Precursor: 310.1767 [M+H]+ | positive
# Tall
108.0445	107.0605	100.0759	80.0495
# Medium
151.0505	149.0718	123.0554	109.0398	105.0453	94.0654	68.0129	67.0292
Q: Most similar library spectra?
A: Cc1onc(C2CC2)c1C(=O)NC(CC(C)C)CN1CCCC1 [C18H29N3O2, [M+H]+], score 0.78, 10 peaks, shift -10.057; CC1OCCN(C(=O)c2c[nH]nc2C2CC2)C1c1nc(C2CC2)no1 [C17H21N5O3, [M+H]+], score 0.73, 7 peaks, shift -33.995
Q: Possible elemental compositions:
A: C15H23N3O4 (+1.8 ppm), C12H27N3O4S (-9.1 ppm), C10H21F2N7O2 (-9.9 ppm); 21 CHNOPSFCl formulas within 10 ppm
Q: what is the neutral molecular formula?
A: C15H23N3O4
Q: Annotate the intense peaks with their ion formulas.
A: 107.0605 C6H7N2+; 100.0759 C5H10NO+; 80.0495 C5H6N+
Q: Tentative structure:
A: N1(CC(CO)NC(=O)c2c(C3CC3)noc2C)CCOCC1
Q: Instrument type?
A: Bruker timsTOF Pro 2
Q: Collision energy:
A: 60 eV
Q: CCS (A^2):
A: 172.0
